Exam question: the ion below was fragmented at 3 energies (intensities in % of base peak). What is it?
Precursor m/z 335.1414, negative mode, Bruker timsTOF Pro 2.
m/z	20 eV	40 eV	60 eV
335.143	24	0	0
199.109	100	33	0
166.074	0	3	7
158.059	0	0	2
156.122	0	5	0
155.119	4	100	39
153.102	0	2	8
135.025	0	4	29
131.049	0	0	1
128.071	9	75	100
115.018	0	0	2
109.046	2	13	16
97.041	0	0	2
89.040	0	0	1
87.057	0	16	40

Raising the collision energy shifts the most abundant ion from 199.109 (C9H15N2O3-) to 128.071 (C6H10NO2-).
How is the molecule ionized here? [M-H]-. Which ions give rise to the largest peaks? 199.109 C9H15N2O3-; 155.119 C8H15N2O-; 128.071 C6H10NO2-; 109.046 C7H6F-; 87.057 C3H7N2O-. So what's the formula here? C17H21FN2O4. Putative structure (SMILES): CN(CC(=O)N1CCCC(C(=O)O)C1)C(=O)Cc1ccccc1F.
